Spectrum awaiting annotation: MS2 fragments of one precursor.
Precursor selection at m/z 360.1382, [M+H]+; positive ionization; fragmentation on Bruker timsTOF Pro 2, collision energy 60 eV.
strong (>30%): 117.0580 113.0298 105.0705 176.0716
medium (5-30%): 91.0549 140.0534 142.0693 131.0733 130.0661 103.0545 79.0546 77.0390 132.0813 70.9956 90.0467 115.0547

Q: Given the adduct [M+H]+, what is the neutral mass? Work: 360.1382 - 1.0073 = 359.1309 Da.
Taking C18H21N3O3S from the 80 candidates at 10 ppm (+1.6 ppm error, RDBE 10).
Identify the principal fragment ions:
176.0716 C10H10NO2+, loss of C8H12N2OS
142.0693 C7H12NS+, loss of C11H10N2O3
140.0534 C7H10NS+, loss of C11H12N2O3
131.0733 C9H9N+, loss of C9H13N2O3S
117.0580 C8H7N+, loss of C10H15N2O3S
113.0298 C5H7NS+, loss of C13H15N2O3
91.0549 C7H7+, loss of C11H15N3O3S; benzyl/tropylium
What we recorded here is 4-methyl-N-{[3-(2-oxo-1,3-oxazolidin-3-yl)phenyl]methyl}-2-propyl-1,3-thiazole-5-carboxamide, with formula C18H21N3O3S and SMILES CCCc1nc(C)c(C(=O)NCc2cccc(N3CCOC3=O)c2)s1.
